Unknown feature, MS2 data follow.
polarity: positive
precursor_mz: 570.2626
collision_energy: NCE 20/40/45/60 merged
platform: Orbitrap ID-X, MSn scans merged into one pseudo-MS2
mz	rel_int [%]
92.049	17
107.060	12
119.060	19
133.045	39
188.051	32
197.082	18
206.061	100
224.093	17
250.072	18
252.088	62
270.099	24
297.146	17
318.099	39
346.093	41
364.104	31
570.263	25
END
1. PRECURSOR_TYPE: [M+H]+
2. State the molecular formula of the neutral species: C31H32FN7O3
3. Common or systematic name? CDK9-IN-8
4. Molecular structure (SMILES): CN(C)C(=O)c1cc2cnc(Nc3ccc(NC(=O)C4(C(=O)Nc5ccc(F)cc5)CC4)cc3)nc2n1C1CCCC1
